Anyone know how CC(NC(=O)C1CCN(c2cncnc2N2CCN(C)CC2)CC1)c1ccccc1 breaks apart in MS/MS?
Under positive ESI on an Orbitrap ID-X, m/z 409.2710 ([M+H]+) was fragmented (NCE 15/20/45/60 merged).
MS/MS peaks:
70.0650 (46, C4H8N+), 105.0697 (303, C8H9+), 149.0820 (127, C7H9N4+), 201.1134 (35, C11H13N4+), 203.1291 (65, C11H15N4+), 231.1240 (146, C12H15N4O+), 352.2129 (144, C20H26N5O+), 409.2709 (999, C23H33N6O+)
